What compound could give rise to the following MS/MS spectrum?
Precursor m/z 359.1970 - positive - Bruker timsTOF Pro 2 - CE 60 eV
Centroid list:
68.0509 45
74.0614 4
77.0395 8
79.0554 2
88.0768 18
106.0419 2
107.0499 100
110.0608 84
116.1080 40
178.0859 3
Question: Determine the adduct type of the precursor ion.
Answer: [M+H]+
Question: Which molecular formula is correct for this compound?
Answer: C20H26N2O4
Question: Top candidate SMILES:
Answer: c1(CC(=O)N2CCOCCC2C)ccc(OCc2c(C)noc2C)cc1
